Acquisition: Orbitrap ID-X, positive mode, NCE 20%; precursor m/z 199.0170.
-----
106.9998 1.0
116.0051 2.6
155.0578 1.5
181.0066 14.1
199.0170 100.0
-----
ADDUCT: [M+H]+
CANDIDATE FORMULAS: C5H8F2N2S2 (+0.1 ppm), C7H6N2O3S (-1.0 ppm), C5H8FO5P (+1.9 ppm); 6 CHNOPSFCl formulas within 5 ppm
FORMULA: C7H6N2O3S
SMILES: C1Cn2c(ncc(C(=O)O)c2=O)S1
